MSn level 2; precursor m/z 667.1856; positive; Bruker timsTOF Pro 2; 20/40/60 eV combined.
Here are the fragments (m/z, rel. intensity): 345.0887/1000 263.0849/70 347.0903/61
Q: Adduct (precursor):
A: [2M+Na]+
Q: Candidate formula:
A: C15H18N2O4S
Q: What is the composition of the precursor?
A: C30H36N4NaO8S2+
